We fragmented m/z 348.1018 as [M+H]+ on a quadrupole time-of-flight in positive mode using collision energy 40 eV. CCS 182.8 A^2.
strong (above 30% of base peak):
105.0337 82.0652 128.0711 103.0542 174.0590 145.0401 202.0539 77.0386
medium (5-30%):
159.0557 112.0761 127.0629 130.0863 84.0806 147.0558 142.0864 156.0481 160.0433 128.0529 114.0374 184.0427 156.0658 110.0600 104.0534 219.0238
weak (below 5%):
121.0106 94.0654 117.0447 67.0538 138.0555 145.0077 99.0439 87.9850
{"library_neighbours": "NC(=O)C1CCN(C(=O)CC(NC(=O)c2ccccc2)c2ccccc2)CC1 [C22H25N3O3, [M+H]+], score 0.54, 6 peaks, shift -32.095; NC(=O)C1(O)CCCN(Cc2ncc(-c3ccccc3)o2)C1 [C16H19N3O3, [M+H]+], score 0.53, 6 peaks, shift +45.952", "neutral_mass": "347.0940", "formula": "C16H17N3O4S", "precursor_ion": "C16H18N3O4S+", "fragments": "128.0711 C6H10NO2+; 105.0337 C7H5O+; 82.0652 C5H8N+", "diagnostic_ions": "84.0806 = tetrahydropyridinium (piperidine type); 77.0386 = phenyl", "groups": "carboxylic acid, amide, thioether, benzene ring, piperidine", "smiles": "O=C(O)C1CCN(C(=O)CSc2nnc(-c3ccccc3)o2)CC1"}
